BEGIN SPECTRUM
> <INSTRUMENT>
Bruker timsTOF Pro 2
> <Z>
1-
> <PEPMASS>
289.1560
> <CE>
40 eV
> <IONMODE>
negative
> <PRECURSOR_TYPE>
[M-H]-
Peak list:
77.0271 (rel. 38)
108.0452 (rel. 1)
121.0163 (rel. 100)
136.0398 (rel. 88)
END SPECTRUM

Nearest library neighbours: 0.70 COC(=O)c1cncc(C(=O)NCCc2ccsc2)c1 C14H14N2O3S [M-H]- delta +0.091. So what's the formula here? C16H22N2O3. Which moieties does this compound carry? ester, amide, methoxy, pyridine. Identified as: methyl 5-{[(2,2,3,3-tetramethylcyclopropyl)methyl]carbamoyl}pyridine-3-carboxylate. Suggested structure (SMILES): COC(=O)c1cncc(C(=O)NCC2C(C)(C)C2(C)C)c1.
